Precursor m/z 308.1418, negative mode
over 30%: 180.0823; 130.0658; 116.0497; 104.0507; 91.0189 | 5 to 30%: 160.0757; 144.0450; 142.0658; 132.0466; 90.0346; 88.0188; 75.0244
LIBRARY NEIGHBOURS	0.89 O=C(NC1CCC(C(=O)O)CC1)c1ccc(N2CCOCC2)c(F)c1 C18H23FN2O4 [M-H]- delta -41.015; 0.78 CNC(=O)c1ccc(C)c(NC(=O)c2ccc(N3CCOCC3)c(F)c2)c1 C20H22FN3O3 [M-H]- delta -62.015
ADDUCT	[M-H]-
CANDIDATE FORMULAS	C15H20FN3O3 (+0.7 ppm), C11H19N9S (+2.1 ppm), C15H23ClF3N (+6.4 ppm), C13H20ClN7 (+7.1 ppm), C8H23N9S2 (-8.8 ppm); 26 CHNOPSFCl formulas within 10 ppm
FORMULA	C15H20FN3O3
NAME	N-(2-{[3-fluoro-4-(morpholin-4-yl)phenyl]formamido}ethyl)acetamide
SMILES	CC(=O)NCCNC(=O)c1ccc(N2CCOCC2)c(F)c1
INSTRUMENT	Bruker timsTOF Pro 2
COLLISION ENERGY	60 eV
CCS	181.1
